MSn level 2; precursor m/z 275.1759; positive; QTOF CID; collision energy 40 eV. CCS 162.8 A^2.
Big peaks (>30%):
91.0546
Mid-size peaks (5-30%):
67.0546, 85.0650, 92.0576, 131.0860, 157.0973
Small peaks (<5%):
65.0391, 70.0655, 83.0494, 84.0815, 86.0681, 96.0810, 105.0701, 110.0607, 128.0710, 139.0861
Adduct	[M+H]+
Neutral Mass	274.1681
Precursor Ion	C16H23N2O2+
Fragments	157.0973 C7H13N2O2+, 131.0860 C10H11+, 91.0546 C7H7+, 85.0650 C5H9O+, 83.0494 C5H7O+, 70.0655 C4H8N+, 67.0546 C5H7+
Diagnostic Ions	91.0546 = benzyl/tropylium
Formula	C16H22N2O2
Rdbe	7
Groups	urea; benzene ring
Smiles	CC1CN(C(=O)NC2CCCOC2)C1c1ccccc1
